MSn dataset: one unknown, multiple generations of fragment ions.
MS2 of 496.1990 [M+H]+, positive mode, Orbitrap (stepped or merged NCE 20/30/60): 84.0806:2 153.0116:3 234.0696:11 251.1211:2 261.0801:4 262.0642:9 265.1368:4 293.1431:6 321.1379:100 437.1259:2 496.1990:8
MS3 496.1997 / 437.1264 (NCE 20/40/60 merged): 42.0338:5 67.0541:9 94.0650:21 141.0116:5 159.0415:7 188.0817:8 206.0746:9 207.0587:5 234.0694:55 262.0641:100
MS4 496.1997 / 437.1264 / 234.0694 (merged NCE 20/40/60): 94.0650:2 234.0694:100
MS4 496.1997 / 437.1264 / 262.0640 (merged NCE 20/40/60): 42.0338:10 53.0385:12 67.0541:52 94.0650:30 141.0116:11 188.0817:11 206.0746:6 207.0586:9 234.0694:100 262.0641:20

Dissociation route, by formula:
C23H29F3N5O2S+, minus C3H9N gives C20H20F3N4O2S+, minus C9H8F3NO gives C11H12N3OS+
C23H29F3N5O2S+, minus C3H9N gives C20H20F3N4O2S+, minus C8H8F3N gives C12H12N3O2S+
- Give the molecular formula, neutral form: C23H28F3N5O2S
- SMILES: CCCNC(=O)C1CCCN(c2ccc(SCC(=O)NCc3ccc(C(F)(F)F)cc3)nn2)C1
